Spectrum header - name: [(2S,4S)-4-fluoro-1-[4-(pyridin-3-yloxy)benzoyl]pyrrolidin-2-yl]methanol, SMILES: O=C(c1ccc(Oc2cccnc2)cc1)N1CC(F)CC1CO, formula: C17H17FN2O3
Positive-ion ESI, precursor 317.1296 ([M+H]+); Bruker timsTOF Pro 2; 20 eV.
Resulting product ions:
dominant (above 30% of base peak) | 198.056
intermediate (5-30%) | 102.072 [C5H9FN+] 317.130 [C17H18FN2O3+]
minor (below 5%) | 216.066 [C12H10NO3+]
CCS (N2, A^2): 179.5
